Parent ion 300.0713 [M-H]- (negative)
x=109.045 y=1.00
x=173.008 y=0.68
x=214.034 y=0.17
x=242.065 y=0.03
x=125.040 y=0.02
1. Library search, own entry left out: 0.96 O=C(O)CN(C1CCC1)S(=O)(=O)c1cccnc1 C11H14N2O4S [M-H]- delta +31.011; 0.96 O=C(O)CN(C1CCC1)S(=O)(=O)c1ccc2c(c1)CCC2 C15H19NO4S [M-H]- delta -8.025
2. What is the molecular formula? C13H16FNO4S
3. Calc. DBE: 6
4. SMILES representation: Cc1cc(S(=O)(=O)N(CC(=O)O)C2CCC2)ccc1F
5. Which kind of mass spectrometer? Bruker timsTOF Pro 2
6. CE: 40 eV
7. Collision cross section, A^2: 175.6
